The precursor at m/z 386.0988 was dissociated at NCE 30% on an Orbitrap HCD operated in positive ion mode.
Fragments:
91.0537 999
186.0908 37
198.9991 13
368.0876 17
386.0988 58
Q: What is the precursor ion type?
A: [M+H]+
Q: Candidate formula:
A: C19H19N3O2S2
Q: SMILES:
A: CSc1nc2ccsc2c(=O)n1CC1CC(=O)N(Cc2ccccc2)C1
